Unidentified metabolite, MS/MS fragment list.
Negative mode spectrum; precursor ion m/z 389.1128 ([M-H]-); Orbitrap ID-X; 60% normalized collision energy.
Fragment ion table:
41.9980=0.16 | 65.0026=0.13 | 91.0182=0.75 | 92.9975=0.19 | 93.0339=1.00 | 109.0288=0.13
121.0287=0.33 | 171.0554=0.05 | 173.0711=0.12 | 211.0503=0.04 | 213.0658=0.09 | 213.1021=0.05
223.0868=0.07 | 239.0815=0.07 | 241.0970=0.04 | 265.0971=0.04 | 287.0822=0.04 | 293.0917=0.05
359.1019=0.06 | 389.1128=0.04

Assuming [M-H]-, subtracting the adduct gives 389.1128 + 1.0073 = 390.1201 Da for the neutral.
With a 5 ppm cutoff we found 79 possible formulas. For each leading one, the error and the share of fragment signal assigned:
C15H15FN8O4 +0.1 ppm, 100%
C12H20Cl2N10O +0.6 ppm, 100%
C22H18N2O5 -3.8 ppm, 100%
Result: C22H18N2O5 (-3.8 ppm, RDBE 15). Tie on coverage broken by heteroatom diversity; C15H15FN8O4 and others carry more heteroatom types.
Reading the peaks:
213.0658 C12H9N2O2-, loss of C10H8O3
173.0711 C10H9N2O-, loss of C12H8O4
121.0287 C7H5O2-, loss of C15H12N2O3
109.0288 C6H5O2-, loss of C16H12N2O3
93.0339 C6H5O-, loss of C16H12N2O4
92.9975 C5HO2-, loss of C17H16N2O3
91.0182 C6H3O-, loss of C16H14N2O4
65.0026 C4HO-, loss of C18H16N2O4
41.9980 CNO-, loss of C21H17NO4; cyanate
Structural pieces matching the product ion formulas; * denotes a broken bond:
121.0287 *c1ccc2c(c1)OCO2
92.9975 *C(=O)c1ccco1
65.0026 *c1ccco1
Formula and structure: C22H18N2O5; O=C(Nc1ccc2c(c1)N(C(=O)c1ccco1)CCC2)c1ccc2c(c1)OCO2
